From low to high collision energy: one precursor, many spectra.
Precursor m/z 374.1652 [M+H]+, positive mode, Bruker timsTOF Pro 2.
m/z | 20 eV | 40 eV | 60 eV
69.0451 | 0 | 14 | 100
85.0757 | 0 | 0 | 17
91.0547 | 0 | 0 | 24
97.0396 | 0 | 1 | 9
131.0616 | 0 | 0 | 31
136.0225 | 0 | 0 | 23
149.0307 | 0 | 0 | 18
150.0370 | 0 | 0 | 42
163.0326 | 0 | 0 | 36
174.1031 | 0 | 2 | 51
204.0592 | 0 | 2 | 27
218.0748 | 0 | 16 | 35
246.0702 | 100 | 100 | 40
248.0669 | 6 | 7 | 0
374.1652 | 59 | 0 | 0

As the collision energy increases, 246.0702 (C12H12N3OS+) gives way to 69.0451 (C3H5N2+) as the dominant ion.
Q: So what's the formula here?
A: C18H23N5O2S
Q: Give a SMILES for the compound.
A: CC(=O)N1CCN(C(=O)CSc2nnc(C)n2-c2ccc(C)cc2)CC1
Q: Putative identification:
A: 1-(4-acetylpiperazin-1-yl)-2-{[5-methyl-4-(4-methylphenyl)-4H-1,2,4-triazol-3-yl]sulfanyl}ethan-1-one
